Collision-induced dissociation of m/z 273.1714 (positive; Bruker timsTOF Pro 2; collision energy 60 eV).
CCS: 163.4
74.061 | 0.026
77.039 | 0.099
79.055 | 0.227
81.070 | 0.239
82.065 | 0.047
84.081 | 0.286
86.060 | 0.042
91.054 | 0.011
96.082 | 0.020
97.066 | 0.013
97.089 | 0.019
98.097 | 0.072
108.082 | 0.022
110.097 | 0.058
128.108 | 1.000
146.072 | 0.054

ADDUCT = [M+H]+
FORMULA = C15H20N4O
PRECURSOR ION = C15H21N4O+
SMILES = OCC1CCCCN1Cc1nncn1-c1ccccc1
NAME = [(2R)-1-[(4-phenyl-4H-1,2,4-triazol-3-yl)methyl]piperidin-2-yl]methanol
